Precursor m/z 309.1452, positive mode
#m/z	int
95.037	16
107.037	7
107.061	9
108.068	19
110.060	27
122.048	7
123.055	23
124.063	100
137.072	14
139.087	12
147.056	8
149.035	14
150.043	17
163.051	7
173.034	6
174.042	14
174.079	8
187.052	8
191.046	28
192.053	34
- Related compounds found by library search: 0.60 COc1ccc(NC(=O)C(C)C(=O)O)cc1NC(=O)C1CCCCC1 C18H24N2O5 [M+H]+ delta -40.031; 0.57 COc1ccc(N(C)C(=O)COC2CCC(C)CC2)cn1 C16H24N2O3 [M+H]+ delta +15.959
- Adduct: [M+H]+
- Candidate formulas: C14H26FO2PS (+1.3 ppm), C15H20N2O5 (+2.3 ppm), C15H23ClF2O2 (+8.0 ppm), C15H21ClN4O (-8.0 ppm); 31 CHNOPSFCl formulas within 10 ppm
- Elemental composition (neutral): C15H20N2O5
- formula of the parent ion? C15H21N2O5+
- Detected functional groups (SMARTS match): ester, amide, methoxy, benzene ring
- Output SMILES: CCC(C(=O)Nc1ccc(OC)c(NC(C)=O)c1)C(=O)OC
- MS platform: Bruker timsTOF Pro 2
- Collision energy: 60 eV
- Collision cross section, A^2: 173.4
